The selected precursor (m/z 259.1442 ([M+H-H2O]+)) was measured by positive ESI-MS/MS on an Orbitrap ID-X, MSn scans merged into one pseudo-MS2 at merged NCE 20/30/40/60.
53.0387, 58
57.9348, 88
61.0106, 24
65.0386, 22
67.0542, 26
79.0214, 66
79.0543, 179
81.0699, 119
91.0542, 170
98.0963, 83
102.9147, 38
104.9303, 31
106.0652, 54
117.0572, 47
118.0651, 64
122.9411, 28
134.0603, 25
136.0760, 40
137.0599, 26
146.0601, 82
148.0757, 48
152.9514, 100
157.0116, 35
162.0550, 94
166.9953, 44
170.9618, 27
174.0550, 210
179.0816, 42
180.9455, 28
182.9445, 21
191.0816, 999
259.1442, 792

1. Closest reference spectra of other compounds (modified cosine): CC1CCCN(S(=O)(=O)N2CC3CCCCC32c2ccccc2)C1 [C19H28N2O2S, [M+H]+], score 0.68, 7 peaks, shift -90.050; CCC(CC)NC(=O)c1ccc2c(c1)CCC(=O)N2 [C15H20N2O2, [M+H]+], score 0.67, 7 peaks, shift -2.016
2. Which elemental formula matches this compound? C15H20N2O3
3. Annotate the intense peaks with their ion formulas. 191.0816 C10H11N2O2+, 174.0550 C10H8NO2+, 79.0543 C6H7+
4. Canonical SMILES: O=C(NCCC1(O)CCC1)Nc1cccc2c1CCO2
